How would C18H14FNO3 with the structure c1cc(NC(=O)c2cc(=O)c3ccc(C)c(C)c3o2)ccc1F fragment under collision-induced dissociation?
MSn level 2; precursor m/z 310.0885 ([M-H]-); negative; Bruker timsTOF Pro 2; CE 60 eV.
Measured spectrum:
<pre>
173.0607 : 999
172.0527 : 509
129.0711 : 468
171.0457 : 273
158.0369 : 176
145.0660 : 115
130.0430 : 82
144.0593 : 53
</pre>
CCS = 174.1
